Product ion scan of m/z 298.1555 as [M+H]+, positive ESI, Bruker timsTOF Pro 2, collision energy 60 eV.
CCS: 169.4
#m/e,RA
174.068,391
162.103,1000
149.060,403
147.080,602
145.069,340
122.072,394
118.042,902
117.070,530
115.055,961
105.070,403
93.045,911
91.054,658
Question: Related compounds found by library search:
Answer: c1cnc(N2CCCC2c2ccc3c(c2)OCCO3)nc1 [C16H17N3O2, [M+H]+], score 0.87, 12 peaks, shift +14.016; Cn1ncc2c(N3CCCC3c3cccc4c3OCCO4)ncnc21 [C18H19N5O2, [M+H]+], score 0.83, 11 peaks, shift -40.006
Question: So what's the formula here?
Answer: C17H19N3O2
Question: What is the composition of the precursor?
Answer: C17H20N3O2+
Question: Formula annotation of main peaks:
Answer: 162.103 C9H12N3+, 115.055 C9H7+, 93.045 C5H5N2+
Question: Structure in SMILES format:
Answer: Cc1ccnc(N2CCCC2c2ccc3c(c2)OCCO3)n1
